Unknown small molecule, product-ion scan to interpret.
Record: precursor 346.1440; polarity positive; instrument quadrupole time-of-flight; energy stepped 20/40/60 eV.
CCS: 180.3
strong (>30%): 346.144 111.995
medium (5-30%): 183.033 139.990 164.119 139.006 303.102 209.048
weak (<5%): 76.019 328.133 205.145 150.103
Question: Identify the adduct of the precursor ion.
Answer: [M+H]+
Question: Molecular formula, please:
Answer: C17H20ClN5O
Question: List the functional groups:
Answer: amide; aniline nitrogen; pyridine; piperazine; pyrazole; aryl chloride
Question: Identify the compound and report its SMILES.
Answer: CC1(c2cc(N3CCN(C(=O)c4ccc(Cl)cn4)CC3)[nH]n2)CC1
Question: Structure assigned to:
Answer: 1-(5-chloropyridine-2-carbonyl)-4-[3-(1-methylcyclopropyl)-1H-pyrazol-5-yl]piperazine
